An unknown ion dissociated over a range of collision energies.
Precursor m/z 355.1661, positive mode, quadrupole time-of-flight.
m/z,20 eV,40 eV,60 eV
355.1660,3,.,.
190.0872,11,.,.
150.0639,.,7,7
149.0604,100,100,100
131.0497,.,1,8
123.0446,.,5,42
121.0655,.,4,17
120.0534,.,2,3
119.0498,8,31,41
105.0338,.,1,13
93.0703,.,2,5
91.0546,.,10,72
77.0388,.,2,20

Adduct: [M+H]+
Fragments: 190.0872 C11H12NO2+, 149.0604 C9H9O2+, 123.0446 C7H7O2+, 121.0655 C8H9O+, 119.0498 C8H7O+, 105.0338 C7H5O+, 91.0546 C7H7+, 77.0388 C6H5+
Formula: C20H22N2O4
Smiles: Cc1ccccc1C(=O)NCCC(=O)NCc1ccc2c(c1)OCCO2
